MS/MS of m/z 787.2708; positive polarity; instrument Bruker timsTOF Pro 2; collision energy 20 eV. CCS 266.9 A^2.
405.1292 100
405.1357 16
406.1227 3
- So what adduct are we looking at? [2M+Na]+
- What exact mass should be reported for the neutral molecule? 382.1405
- What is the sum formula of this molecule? C21H17F3N4
- Peak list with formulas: 405.1292 C21H17F3N4Na+
